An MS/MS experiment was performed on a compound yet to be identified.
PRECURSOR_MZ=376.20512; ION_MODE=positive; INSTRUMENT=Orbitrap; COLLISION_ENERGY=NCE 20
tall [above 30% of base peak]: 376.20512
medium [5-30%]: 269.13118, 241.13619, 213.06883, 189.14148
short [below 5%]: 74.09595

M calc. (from [M+H]+): 376.20512 - 1.0073 = 375.1978 Da
Tolerance 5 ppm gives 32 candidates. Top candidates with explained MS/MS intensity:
C10H27F2N9O2S +0.5 ppm, 78%
C20H29N3O2S -0.5 ppm, 100%
C13H29N9S2 -2.4 ppm, 87%
C17H30FN3O3S -3.6 ppm, 100%
Equal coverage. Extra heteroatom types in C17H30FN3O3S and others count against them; C20H29N3O2S stands (-0.5 ppm, RDBE 8).
How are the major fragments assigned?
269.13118 C13H21N2O2S+, loss of C7H9N
241.13619 C12H21N2OS+, loss of C8H9NO
213.06883 C9H13N2O2S+, loss of C11H17N
189.14148 C9H21N2S+, loss of C11H9NO2
74.09595 C4H12N+, loss of C16H18N2O2S
Product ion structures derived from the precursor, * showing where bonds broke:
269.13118 *C(=O)CC1SC(=NCCCC)N(CCCC)C1=O
241.13619 *CC1SC(=NCCCC)N(CCCC)C1=O
189.14148 *SC(=NCCCC)N(*)CCCC
74.09595 *N(*)CCCC
Spectrum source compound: CCCCN=C1SC(CC(=O)Nc2cccc(C)c2)C(=O)N1CCCC, C20H29N3O2S.
